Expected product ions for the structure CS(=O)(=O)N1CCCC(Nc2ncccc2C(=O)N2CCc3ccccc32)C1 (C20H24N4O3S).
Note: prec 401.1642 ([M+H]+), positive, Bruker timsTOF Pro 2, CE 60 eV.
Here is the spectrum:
Big peaks [>30%]:
84.0813, 159.0916, 173.0712, 174.0817, 184.0873, 186.1028, 187.0893
